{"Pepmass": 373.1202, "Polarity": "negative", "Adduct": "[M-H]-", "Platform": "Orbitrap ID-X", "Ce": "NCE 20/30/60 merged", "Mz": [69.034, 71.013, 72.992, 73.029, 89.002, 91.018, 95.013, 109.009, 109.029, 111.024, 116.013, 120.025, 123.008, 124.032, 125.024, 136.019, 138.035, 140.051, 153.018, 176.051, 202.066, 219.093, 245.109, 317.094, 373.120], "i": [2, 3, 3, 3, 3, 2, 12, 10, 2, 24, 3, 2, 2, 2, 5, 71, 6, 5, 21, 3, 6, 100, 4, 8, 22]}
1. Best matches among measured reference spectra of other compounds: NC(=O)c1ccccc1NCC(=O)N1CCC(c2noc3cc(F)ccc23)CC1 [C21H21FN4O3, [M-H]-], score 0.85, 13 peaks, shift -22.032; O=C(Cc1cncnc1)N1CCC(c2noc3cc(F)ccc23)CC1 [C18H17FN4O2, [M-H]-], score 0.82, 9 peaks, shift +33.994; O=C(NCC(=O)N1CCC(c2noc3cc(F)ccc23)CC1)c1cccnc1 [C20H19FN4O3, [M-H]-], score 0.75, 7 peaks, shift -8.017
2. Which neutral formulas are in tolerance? C19H19FN2O5 (-0.9 ppm), C13H27ClN2O6S (-1.0 ppm), C12H19FN8O3S (-2.7 ppm); 58 CHNOPSFCl formulas within 5 ppm
3. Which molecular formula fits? C19H19FN2O5
4. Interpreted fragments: 317.094 C16H14FN2O4-; 153.018 C7H5O4-; 125.024 C6H5O3-; 95.013 C5H3O2-
5. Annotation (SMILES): o1c(CO)cc(=O)c(O)c1CN1CCC(c2noc3cc(F)ccc23)CC1
